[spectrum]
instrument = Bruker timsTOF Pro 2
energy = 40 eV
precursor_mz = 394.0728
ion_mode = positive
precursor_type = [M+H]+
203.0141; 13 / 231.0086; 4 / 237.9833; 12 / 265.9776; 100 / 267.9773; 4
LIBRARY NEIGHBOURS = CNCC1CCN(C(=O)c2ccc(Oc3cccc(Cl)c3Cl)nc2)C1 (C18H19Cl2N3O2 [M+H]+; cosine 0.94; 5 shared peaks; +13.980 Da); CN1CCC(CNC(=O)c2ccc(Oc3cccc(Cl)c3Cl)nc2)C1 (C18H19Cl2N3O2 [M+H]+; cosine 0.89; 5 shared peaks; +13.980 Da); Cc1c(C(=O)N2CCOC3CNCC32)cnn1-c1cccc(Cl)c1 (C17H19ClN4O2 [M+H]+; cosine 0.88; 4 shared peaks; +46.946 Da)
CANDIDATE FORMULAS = C12H20ClF3N3O2PS (+0.2 ppm), C18H17Cl2N3O3 (+2.1 ppm), C11H24NO8PS2 (-6.5 ppm), C17H8FN7O4 (+8.5 ppm); 175 CHNOPSFCl formulas within 10 ppm
FORMULA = C18H17Cl2N3O3
FRAGMENTS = 265.9776 C12H6Cl2NO2+; 237.9833 C11H6Cl2NO+
GROUPS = amide; benzene ring; pyridine; aryl chloride
SMILES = CN(CC(=O)NC1CC1)C(=O)c1ccc(Oc2cccc(Cl)c2Cl)nc1
NAME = N-cyclopropyl-2-{1-[6-(2,3-dichlorophenoxy)pyridin-3-yl]-N-methylformamido}acetamide
